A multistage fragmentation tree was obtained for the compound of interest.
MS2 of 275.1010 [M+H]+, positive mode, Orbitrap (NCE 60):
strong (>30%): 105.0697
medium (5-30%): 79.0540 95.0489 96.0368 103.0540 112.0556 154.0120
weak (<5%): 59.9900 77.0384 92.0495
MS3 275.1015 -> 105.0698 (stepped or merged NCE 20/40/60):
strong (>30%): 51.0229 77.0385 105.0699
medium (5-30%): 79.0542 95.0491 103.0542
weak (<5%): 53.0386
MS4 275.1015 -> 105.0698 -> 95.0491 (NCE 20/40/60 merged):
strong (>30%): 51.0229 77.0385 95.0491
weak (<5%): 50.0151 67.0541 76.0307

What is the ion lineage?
C15H16FN2S+ -(C7H7FN2S)-> C8H9+
{"formula": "C15H15FN2S", "name": "N-(4-fluorophenyl)-N'-(1-phenylethyl)thiourea", "smiles": "CC(NC(=S)Nc1ccc(F)cc1)c1ccccc1"}
